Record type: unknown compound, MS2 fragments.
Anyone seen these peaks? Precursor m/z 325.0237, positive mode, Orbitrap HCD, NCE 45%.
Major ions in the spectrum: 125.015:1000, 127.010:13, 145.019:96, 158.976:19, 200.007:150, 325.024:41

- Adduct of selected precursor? [M+H]+
- Monoisotopic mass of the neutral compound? 324.0158
- Annotated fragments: 200.007 C7H8N2OS2+; 125.015 C7H6Cl+
- What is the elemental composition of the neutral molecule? C14H13ClN2OS2
- Rings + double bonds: 9
- Which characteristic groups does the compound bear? thioether, benzene ring, pyrimidine, aryl chloride
- Top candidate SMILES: Cn1c(SCc2ccccc2Cl)nc2c(c1=O)SCC2
